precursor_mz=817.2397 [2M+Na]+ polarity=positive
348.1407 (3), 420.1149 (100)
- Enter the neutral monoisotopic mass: 397.1249
- What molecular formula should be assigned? C18H18F3N3O4
- MS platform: Bruker timsTOF Pro 2
- Collision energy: 40 eV
- Collision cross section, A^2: 275.2
